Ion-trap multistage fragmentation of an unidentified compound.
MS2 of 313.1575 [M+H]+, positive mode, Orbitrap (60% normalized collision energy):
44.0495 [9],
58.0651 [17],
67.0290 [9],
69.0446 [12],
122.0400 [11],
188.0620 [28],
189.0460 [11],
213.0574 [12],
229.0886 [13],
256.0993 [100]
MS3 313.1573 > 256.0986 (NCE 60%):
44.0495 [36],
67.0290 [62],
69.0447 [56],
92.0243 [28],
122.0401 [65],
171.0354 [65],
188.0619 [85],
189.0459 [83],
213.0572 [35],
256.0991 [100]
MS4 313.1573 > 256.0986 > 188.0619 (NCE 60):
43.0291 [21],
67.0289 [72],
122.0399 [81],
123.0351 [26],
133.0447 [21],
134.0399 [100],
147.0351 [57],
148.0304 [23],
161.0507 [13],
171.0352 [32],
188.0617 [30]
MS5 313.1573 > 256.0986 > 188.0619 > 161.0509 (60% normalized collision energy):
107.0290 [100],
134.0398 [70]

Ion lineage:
C16H18FN6+ -(C3H7N)-> C13H11FN5+ -(C3H4N2)-> C10H7FN3+ -(CHN)-> C9H6FN2+
Q: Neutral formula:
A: C16H17FN6
Q: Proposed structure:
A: CN1CCN(c2nc(N)c(C#N)c(-c3ccc(F)cc3)n2)CC1
